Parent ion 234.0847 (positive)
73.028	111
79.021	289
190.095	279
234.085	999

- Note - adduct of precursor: [M+Na]+
- What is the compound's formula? C9H13N3O3
- Annotated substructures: carboxylic acid
- In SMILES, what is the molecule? Cn1cc(C2OCCCC2C(=O)O)nn1
- Which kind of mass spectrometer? Orbitrap ID-X
- CE: merged NCE 20/30/60
